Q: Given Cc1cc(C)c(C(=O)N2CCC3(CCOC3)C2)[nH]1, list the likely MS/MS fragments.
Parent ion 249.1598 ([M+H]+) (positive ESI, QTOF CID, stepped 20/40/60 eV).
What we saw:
strong (>30%): 122.060 249.160 154.087
medium (5-30%): 128.107 77.038 111.080 94.066 81.070 91.054 79.055 126.055 93.070
weak (<5%): 67.054 126.092 83.086 136.077 124.077
Ion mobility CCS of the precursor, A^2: 158.0
